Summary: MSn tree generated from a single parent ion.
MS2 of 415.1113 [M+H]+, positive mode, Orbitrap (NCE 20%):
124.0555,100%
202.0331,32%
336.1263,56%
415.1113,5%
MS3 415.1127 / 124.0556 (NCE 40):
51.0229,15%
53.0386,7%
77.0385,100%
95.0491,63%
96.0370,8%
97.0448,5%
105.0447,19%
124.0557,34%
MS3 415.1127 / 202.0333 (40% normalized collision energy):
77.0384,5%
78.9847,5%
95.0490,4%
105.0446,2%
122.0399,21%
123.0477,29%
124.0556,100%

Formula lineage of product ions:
C21H20FN2O4S+, minus C14H13NO4S gives C7H7FN+
C21H20FN2O4S+, minus C13H11NO2 gives C8H9FNO2S+
1. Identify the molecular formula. C21H19FN2O4S
2. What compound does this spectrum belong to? 2-[2-fluoro(methylsulfonyl)anilino]-N-(4-phenoxyphenyl)acetamide
3. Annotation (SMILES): CS(=O)(=O)N(CC(=O)Nc1ccc(Oc2ccccc2)cc1)c1ccccc1F
